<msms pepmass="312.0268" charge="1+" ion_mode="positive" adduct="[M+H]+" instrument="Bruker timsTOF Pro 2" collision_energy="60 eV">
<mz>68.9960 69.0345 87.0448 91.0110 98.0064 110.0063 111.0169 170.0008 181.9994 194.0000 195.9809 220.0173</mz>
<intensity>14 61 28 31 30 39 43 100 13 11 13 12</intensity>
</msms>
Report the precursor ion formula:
C9H9F3N3O4S+
From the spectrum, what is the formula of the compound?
C9H8F3N3O4S
Sum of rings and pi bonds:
6
Predicted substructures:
carboxylic acid, amide, trifluoromethyl
Proposed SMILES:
O=C(O)C1CCC(C(=O)Nc2nnc(C(F)(F)F)s2)O1
